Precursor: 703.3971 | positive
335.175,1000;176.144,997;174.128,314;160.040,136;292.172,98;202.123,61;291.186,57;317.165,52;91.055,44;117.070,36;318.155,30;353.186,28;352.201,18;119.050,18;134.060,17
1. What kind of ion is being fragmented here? [2M+H]+
2. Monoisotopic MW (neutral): 351.1947
3. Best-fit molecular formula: C21H25N3O2
4. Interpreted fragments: 335.175 C21H23N2O2+; 317.165 C21H21N2O+; 292.172 C20H22NO+; 291.186 C20H23N2+; 202.123 C13H16NO+; 176.144 C12H18N+; 174.128 C12H16N+; 160.040 C9H6NO2+
5. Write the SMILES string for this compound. NC(=O)c1cccc(CNC(=O)N2CCCC(Cc3ccccc3)C2)c1
6. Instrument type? Bruker timsTOF Pro 2
7. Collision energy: 60 eV
8. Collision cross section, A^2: 255.2
